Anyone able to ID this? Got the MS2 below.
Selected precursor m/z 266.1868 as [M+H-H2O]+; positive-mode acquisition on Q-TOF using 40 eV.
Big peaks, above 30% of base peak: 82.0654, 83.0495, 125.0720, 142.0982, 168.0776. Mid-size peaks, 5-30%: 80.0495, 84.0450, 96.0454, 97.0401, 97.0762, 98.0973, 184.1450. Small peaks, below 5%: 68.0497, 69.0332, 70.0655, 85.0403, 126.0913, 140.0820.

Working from [M+H-H2O]+: M = 266.1868 + 17.0033 = 283.1901 Da.
Formula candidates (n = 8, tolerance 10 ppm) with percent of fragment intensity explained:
C14H25N3O3 +1.8 ppm, 100%
C11H26FN3O4 -2.3 ppm, 48%
C9H26ClN7O +4.8 ppm, 15%
C8H26N7O2P +5.4 ppm, 62%
Fragments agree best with C14H25N3O3, which has 4 rings plus double bonds and a +1.8 ppm error.
Fragment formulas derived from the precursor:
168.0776 C7H10N3O2+, loss of C7H14
142.0982 C6H12N3O+, loss of C8H12O
125.0720 C6H9N2O+, loss of C8H15NO
83.0495 C5H7O+, loss of C9H17N3O
82.0654 C5H8N+, loss of C9H16N2O2
Substructures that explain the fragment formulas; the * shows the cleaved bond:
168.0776 *C(=O)N1CCC2C(C1)NC(=O)N2*
142.0982 *N1CCC2C(C1)NC(=O)N2*
125.0720 *C1NC(=O)N(C(C)C)C1*
83.0495 *C(=O)CC(*)(C)C
Annotation: CC(C)N1C(=O)NC2CN(C(=O)CC(C)(C)O)CCC21, C14H25N3O3
